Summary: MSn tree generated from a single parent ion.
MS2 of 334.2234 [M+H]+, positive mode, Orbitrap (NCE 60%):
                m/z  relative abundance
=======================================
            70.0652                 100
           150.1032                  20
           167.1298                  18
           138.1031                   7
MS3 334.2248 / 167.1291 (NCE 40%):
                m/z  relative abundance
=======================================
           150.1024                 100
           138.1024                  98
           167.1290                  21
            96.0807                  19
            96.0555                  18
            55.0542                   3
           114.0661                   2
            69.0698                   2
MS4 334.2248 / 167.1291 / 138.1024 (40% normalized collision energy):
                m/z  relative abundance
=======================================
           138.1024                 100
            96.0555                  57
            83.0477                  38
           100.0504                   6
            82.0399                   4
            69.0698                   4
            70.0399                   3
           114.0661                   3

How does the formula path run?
C17H28N5O2+, minus C9H13NO2 gives C8H15N4+, minus CH3N gives C7H12N3+
1. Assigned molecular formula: C17H27N5O2
2. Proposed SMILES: CCCC(=O)N1CCCC1C(=O)NCc1nnc2n1CCCCC2
